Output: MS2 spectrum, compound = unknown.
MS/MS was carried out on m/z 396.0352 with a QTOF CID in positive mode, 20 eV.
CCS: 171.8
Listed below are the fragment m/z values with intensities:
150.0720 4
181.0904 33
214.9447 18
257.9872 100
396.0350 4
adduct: [M+H]+
formula: C15H13F4NO3S2
name: 3-(3-fluorophenyl)-4-{[5-(trifluoromethyl)thiophen-2-yl]sulfonyl}morpholine
smiles: O=S(=O)(c1ccc(C(F)(F)F)s1)N1CCOCC1c1cccc(F)c1
